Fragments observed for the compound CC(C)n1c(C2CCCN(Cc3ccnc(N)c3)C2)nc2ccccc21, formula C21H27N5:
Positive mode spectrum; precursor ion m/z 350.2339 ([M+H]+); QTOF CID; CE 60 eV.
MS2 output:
107.061 : 100 <C6H7N2+>, 80.050 : 76 <C5H6N+>, 145.076 : 58 <C9H9N2+>, 173.108 : 51 <C11H13N2+>, 121.076 : 36 <C7H9N2+>, 132.068 : 30 <C8H8N2+>, 131.060 : 18 <C8H7N2+>, 150.103 : 16 <C8H12N3+>, 185.108 : 15 <C12H13N2+>, 171.091 : 14 <C11H11N2+>
CCS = 184.4
